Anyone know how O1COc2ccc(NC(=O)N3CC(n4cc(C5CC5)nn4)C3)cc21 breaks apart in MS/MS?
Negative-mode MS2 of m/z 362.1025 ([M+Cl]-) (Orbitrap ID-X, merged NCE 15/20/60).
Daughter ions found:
61.988 100 | 108.056 45 | 326.125 39 | 362.103 19
